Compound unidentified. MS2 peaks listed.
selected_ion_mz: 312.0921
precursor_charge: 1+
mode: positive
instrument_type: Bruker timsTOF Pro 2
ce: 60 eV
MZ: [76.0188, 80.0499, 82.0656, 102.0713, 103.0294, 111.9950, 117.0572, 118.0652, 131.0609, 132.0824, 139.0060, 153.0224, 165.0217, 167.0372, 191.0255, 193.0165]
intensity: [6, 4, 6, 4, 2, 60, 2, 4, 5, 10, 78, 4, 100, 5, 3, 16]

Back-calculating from [M+H]+, 312.0921 - 1.0073 yields a neutral mass of 311.0848 Da.
Elemental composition C14H15ClFN3O2 (+3.7 ppm, RDBE 8), picked from 53 formulas within 10 ppm.
What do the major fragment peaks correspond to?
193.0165 C9H6ClN2O+, loss of C5H10FNO
165.0217 C8H6ClN2+, loss of C6H10FNO2
132.0824 C6H11FNO+, loss of C8H5ClN2O
131.0609 C8H7N2+, loss of C6H9ClFNO2
82.0656 C5H8N+, loss of C9H8ClFN2O2
Interpreted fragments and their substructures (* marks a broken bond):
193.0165 *Cc1cc(=O)n2cc(Cl)ccc2n1
132.0824 *CN1CC(F)CC1CO
In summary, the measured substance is O=c1cc(CN2CC(F)CC2CO)nc2ccc(Cl)cn12, of composition C14H15ClFN3O2.
